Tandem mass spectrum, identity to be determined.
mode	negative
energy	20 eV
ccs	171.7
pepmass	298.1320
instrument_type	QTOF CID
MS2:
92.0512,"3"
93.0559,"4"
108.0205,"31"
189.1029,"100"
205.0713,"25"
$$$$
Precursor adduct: [M-H]-
Determine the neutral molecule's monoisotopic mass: 299.1382
Precursor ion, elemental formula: C15H16N5O2-
Assign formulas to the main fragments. 205.0713 C9H9N4O2-; 189.1029 C11H13N2O-; 108.0205 C4H2N3O-; 92.0512 C6H6N-
Determine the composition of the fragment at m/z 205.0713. C9H9N4O2-
Neutral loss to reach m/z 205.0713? C6H7N
What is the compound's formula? C15H17N5O2
How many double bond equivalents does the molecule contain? 10
Annotated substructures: amide, urea, benzene ring, pyrrolidine, pyrazole
Write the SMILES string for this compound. O=C(Nc1ccccc1)C1CCCN1C(=O)Nc1cn[nH]c1
